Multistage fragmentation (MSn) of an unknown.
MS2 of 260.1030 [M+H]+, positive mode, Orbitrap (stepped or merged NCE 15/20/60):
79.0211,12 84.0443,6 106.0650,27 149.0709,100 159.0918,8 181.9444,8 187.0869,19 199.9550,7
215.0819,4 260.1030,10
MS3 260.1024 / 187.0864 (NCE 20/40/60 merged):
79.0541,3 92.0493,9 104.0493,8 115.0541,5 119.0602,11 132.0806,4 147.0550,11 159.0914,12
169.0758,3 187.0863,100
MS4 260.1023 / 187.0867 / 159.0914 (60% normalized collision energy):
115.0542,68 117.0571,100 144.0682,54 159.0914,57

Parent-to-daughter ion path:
C13H14N3O3+, minus C2H3NO2 gives C11H11N2O+, minus CO gives C10H11N2+
Determine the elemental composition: C13H13N3O3. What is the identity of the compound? Lenalidomide. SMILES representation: Nc1cccc2c1CN(C1CCC(=O)NC1=O)C2=O.
